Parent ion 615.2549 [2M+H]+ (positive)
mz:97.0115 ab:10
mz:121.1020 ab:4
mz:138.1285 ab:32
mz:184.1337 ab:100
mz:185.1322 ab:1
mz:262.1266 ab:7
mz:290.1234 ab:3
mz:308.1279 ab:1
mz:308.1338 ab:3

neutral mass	307.1242
formula	C16H21NO3S
fragments	262.1266 C15H20NOS+, 184.1337 C10H18NO2+, 138.1285 C9H16N+, 121.1020 C9H13+, 97.0115 C5H5S+
smiles	O=C(O)C1CCC2CCCCC2N1C(=O)Cc1ccsc1
instrument	Bruker timsTOF Pro 2
collision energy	60 eV
ccs	240.4
